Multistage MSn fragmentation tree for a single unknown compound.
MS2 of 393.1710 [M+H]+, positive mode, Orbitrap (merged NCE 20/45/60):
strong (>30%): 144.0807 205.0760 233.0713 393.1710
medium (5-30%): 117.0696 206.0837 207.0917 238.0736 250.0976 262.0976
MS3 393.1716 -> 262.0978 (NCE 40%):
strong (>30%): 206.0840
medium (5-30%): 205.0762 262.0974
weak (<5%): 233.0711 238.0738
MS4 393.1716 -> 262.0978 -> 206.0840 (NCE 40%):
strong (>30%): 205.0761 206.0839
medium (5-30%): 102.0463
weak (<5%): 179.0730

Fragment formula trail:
C25H21N4O+ -(C9H9N)-> C16H12N3O+ -(C2H2NO)-> C14H10N2+
Formula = C25H20N4O
Class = Quinolines and derivatives / Quinoline carboxamides
Smiles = O=C(NCCc1c[nH]c2ccccc12)c1cc(-c2ccccn2)nc2ccccc12
